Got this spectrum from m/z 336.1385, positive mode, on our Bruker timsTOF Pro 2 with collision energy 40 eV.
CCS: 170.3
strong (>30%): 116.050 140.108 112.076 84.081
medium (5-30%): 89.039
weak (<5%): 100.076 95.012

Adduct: [M+H]+
Neutral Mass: 335.1304
Precursor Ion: C16H22N3O3S+
Fragments: 140.108 C8H14NO+; 116.050 C8H6N+; 112.076 C6H10NO+; 100.076 C5H10NO+; 89.039 C7H5+; 84.081 C5H10N+
Diagnostic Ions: 84.081 = tetrahydropyridinium (piperidine type)
Formula: C16H21N3O3S
Rdbe: 8
Groups: lactam, nitrile, sulfonamide, benzene ring
Smiles: N#Cc1cccc(CS(=O)(=O)NCCCN2CCCCC2=O)c1
